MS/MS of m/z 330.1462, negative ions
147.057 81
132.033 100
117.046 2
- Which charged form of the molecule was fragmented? [M-H]-
- Candidate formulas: C17H21N3O4 (+0.8 ppm), C10H27ClN5O3P (-1.6 ppm), C12H22ClN7O2 (+3.4 ppm), C13H17N9O2 (+8.9 ppm); 44 CHNOPSFCl formulas within 10 ppm
- Deduce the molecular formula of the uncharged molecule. C17H21N3O4
- What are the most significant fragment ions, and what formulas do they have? 147.057 C8H7N2O-, 132.033 C7H4N2O-
- Canonical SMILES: Cn1c(=O)[nH]c2ccc(C(=O)NCC3(C(=O)O)CCCCC3)cc21
- Which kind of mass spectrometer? Bruker timsTOF Pro 2
- Which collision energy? 60 eV
- CCS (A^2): 184.8
